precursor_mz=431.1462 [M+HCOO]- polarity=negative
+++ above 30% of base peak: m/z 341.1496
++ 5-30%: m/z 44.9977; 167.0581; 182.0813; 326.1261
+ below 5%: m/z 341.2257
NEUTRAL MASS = 386.1478
CANDIDATE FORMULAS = C20H22N2O6 (+0.5 ppm), C26H20F2O (-0.6 ppm), C23H27ClOS (+2.3 ppm); 55 CHNOPSFCl formulas within 5 ppm
FORMULA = C20H22N2O6
PRECURSOR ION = C21H23N2O8-
FRAGMENTS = 341.1496 C19H21N2O4-, 167.0581 C8H9NO3-, 44.9977 CHO2-
SMILES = COc1cc(N2CC(CNC(=O)c3ccccc3)OC2=O)cc(OC)c1OC
INSTRUMENT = Orbitrap ID-X
COLLISION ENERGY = 20% (normalized)
